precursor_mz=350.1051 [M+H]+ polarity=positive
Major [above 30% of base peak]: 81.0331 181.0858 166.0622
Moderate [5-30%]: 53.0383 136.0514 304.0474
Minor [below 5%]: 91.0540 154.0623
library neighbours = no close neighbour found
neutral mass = 349.0984
candidate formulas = C11H17F5N3O2P (-0.1 ppm), C10H13F6N5O2 (+1.4 ppm), C17H19NO5S (-1.6 ppm); 43 CHNOPSFCl formulas within 5 ppm
formula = C17H19NO5S
fragments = 181.0858 C10H13O3+; 166.0622 C9H10O3+; 154.0623 C8H10O3+; 136.0514 C8H8O2+; 91.0540 C7H7+; 81.0331 C5H5O+; 53.0383 C4H5+
smiles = COc1cc(C2SCC(=O)N2Cc2ccco2)cc(OC)c1OC
instrument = Orbitrap ID-X
collision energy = stepped or merged NCE 15/20/60
